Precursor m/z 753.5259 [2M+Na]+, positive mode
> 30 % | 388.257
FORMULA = C20H35N3O3
FRAGMENTS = 388.257 C20H35N3NaO3+
RDBE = 5
INSTRUMENT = Bruker timsTOF Pro 2
COLLISION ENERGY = 40 eV
CCS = 274.4
